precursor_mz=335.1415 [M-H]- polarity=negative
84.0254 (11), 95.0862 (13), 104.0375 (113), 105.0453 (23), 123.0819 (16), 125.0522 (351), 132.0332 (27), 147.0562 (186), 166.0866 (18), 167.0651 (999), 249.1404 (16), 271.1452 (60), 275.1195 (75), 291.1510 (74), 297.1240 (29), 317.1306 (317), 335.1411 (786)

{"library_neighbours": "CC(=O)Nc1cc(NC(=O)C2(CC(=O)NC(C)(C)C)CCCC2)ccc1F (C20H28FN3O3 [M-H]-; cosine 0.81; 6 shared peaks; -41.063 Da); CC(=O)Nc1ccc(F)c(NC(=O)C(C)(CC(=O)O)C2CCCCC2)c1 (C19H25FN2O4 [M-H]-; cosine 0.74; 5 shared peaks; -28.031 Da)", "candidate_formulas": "C17H21FN2O4 (+0.7 ppm), C12H21F5N2O3 (+4.6 ppm), C18H22F2N2S (+4.8 ppm); 50 CHNOPSFCl formulas within 10 ppm", "formula": "C17H21FN2O4", "precursor_ion": "C17H20FN2O4-", "neutral_losses": "H2O (water) to 317.1306; CO2 (carbon dioxide) to 291.1510", "smiles": "CC(=O)Nc1cc(NC(=O)CC2(C(=O)O)CCCCC2)ccc1F", "instrument": "Bruker timsTOF Pro 2", "collision_energy": "stepped 20/40/60 eV", "ccs": "181.7"}
